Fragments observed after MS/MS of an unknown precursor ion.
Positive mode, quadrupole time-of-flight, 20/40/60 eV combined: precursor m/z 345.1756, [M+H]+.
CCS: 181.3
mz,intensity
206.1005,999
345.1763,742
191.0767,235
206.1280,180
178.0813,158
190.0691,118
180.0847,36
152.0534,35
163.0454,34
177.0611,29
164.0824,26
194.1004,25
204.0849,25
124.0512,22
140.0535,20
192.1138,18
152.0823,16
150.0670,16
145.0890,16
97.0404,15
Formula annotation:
C18H24N4OS
Contained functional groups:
aniline nitrogen, piperidine, thiazole
Tentative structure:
CCOc1nccnc1N1CCCC(c2nc3c(s2)CCCC3)C1
